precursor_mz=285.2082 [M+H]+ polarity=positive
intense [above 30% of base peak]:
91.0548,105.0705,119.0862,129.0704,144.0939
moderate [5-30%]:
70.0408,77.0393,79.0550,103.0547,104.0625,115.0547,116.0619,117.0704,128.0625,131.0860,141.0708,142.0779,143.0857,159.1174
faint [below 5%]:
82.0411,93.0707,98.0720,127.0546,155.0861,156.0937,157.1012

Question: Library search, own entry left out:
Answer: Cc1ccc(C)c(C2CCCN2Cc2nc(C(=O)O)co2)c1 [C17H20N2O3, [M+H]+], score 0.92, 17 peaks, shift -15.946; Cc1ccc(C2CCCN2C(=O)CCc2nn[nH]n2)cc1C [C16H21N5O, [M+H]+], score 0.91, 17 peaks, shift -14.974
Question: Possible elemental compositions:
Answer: C14H25FN4O (-1.1 ppm), C17H24N4 (+2.9 ppm), C7H22F2N10 (+4.3 ppm), C14H28N4S (-9.0 ppm); 7 CHNOPSFCl formulas within 10 ppm
Question: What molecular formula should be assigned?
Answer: C17H24N4
Question: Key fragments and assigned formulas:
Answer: 129.0704 C10H9+; 119.0862 C9H11+; 91.0548 C7H7+
Question: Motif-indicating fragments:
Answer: 91.0548 = benzyl/tropylium
Question: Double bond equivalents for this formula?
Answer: 8
Question: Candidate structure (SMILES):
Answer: CCn1ncnc1CN1CCCC1c1cc(C)ccc1C
Question: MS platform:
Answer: Bruker timsTOF Pro 2
Question: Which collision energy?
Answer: 60 eV
